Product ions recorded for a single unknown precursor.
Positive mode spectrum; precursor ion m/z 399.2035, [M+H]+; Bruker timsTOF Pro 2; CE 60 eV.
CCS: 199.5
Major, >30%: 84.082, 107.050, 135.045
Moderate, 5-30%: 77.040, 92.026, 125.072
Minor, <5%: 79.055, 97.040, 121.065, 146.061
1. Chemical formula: C21H26N4O4
2. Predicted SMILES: COc1cccc(C(=O)NCC(=O)N2CCCCC2c2nnc(C3CCC3)o2)c1
